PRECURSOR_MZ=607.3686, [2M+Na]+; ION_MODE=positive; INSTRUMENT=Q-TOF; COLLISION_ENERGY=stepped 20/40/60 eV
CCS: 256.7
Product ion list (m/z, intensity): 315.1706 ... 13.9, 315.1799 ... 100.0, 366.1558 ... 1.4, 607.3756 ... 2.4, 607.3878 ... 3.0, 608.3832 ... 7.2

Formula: C15H24N4O2. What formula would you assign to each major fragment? 315.1799 C15H24N4NaO2+.
